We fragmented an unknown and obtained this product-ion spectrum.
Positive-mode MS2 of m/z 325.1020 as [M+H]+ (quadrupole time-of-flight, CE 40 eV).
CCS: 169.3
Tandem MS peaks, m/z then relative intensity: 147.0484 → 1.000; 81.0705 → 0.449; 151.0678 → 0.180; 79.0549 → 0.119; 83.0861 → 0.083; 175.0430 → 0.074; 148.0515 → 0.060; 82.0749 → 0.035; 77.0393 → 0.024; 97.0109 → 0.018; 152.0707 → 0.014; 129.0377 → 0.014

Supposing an [M+H]+ ion, M works out to 325.1020 - 1.0073 = 324.0947 Da.
Candidate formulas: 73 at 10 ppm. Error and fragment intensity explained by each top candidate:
C16H21O3PS -0.6 ppm, 98%
C15H17FN2O3S +1.0 ppm, 98%
C10H12F4N6O2 -3.3 ppm, 98%
C18H16N2O2S +4.6 ppm, 98%
While C15H17FN2O3S and C16H21O3PS explain an equal share of the peaks, the assignment goes to C15H17FN2O3S (+1.0 ppm, RDBE 8).
Formulas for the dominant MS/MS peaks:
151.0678 C8H8FN2+, loss of C7H10O3S
147.0484 C6H11O2S+, loss of C9H7FN2O
83.0861 C6H11+, loss of C9H7FN2O3S
81.0705 C6H9+, loss of C9H9FN2O3S
Everything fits O=S1(=O)CCCC(Cc2nc(-c3cc(C)ccc3F)no2)C1, a C15H17FN2O3S molecule.
